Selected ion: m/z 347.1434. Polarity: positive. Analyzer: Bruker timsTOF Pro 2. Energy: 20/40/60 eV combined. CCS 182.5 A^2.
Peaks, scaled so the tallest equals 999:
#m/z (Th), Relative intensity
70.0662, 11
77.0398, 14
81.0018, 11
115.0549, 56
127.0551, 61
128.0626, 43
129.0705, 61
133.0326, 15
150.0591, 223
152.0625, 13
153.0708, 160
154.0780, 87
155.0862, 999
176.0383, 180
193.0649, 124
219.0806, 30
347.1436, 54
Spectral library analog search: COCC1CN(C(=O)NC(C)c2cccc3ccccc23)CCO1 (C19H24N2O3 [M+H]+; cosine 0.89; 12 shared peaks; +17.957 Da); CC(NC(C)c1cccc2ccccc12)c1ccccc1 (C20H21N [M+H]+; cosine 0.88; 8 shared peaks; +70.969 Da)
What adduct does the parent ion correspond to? [M+H]+
Monoisotopic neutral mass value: 346.1351
Formula: C18H22N2O3S
Major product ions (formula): 176.0383 C6H10NO3S+, 155.0862 C12H11+, 150.0591 C5H12NO2S+
Substructures: sulfone; urea; benzene ring; pyrrolidine
Which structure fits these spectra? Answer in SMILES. C(C)(NC(=O)N1CCC(S(C)(=O)=O)C1)c1ccc2ccccc2c1
